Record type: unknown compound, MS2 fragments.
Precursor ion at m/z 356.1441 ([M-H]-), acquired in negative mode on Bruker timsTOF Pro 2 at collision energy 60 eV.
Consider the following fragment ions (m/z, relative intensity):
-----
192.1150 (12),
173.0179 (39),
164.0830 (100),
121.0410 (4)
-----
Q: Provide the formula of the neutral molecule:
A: C19H23N3O2S
Q: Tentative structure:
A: COc1ccccc1-c1csc(NC(=O)C2CCN(C3CC3)CC2)n1
